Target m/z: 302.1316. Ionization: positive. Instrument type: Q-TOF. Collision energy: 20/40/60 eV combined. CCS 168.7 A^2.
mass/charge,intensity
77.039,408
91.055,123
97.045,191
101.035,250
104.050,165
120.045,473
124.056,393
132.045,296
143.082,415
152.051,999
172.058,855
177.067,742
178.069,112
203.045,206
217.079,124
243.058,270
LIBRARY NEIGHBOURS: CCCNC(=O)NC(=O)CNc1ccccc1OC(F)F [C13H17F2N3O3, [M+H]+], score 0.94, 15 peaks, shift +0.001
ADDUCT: [M+H]+
CANDIDATE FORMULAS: C14H21FNO3P (+0.1 ppm), C13H17F2N3O3 (+1.7 ppm), C16H16FN3O2 (+5.5 ppm); 31 CHNOPSFCl formulas within 10 ppm
FORMULA: C13H17F2N3O3
FRAGMENTS: 172.058 C8H8F2NO+; 143.082 C6H11N2O2+; 120.045 C7H6NO+
DIAGNOSTIC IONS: 77.039 = phenyl
RDBE: 6
SMILES: CC(C)NC(=O)NC(=O)CNc1ccccc1OC(F)F
